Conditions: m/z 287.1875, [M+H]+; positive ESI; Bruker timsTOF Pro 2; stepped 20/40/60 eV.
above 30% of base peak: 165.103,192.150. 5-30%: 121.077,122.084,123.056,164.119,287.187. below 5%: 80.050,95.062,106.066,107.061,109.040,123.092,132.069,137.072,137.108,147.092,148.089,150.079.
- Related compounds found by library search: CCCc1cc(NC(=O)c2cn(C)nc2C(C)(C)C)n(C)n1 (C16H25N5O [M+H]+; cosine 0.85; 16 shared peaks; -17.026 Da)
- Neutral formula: C16H22N4O
- Identify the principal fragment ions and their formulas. 192.150 C11H18N3+, 165.103 C9H13N2O+, 164.119 C9H14N3+, 123.056 C6H7N2O+, 122.084 C7H10N2+
- Moieties: amide, pyridine, pyrazole
- Annotation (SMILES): CCN(C(=O)c1cn(C)nc1C(C)(C)C)c1ccncc1
